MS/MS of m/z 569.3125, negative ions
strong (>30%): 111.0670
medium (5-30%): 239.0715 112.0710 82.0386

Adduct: [2M-H]-
Neutral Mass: 285.1590
Formula: C15H19N5O
Precursor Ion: C30H37N10O2-
Groups: urea; benzene ring
Smiles: Cc1n[nH]c(CNC(=O)NCC2CC2c2ccccc2)n1
Instrument: Bruker timsTOF Pro 2
Collision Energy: 60 eV
Ccs: 243.2
